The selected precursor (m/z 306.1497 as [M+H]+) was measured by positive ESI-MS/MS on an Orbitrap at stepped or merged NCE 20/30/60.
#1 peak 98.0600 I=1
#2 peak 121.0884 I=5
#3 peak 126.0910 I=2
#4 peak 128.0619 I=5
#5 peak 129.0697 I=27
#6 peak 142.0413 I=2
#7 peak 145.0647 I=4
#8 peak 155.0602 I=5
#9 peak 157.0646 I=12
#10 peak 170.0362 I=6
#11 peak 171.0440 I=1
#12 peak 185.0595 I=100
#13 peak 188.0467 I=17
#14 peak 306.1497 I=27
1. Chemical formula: C20H19NO2
2. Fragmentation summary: 185.0595 C12H9O2+; 170.0362 C11H6O2+; 157.0646 C11H9O+; 145.0647 C10H9O+; 129.0697 C10H9+; 128.0619 C10H8+; 121.0884 C8H11N+
3. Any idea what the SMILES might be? COc1c(C(=O)Nc2ccc(C)cc2C)ccc2ccccc12
4. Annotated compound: N-(2,4-dimethylphenyl)-1-methoxy-2-naphthamide
